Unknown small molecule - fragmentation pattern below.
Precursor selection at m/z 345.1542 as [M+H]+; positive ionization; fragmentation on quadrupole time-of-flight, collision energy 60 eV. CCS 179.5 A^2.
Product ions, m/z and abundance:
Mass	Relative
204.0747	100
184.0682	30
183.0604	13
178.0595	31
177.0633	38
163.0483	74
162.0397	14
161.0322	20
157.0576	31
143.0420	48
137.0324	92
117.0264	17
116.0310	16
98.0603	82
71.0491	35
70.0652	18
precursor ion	C15H20F3N4O2+
fragments	204.0747 C8H9F3N3+; 184.0682 C8H8F2N3+; 178.0595 C6H7F3N3+; 163.0483 C6H6F3N2+; 161.0322 C6H4F3N2+; 143.0420 C6H5F2N2+; 98.0603 C5H8NO+; 71.0491 C4H7O+
formula	C15H19F3N4O2
groups	amide; aniline nitrogen; piperazine; pyrimidine; trifluoromethyl
smiles	C1CCOC1C(=O)N1CCN(c2cc(C(F)(F)F)nc(C)n2)CC1
name	2-methyl-4-[4-(oxolane-2-carbonyl)piperazin-1-yl]-6-(trifluoromethyl)pyrimidine
